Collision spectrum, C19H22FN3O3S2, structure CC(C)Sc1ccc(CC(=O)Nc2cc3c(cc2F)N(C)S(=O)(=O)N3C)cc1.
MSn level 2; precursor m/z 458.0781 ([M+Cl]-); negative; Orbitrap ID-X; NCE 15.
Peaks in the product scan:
338.1316:9 358.1385:100[C19H21FN3OS-] 422.1006:100[C19H21FN3O3S2-]
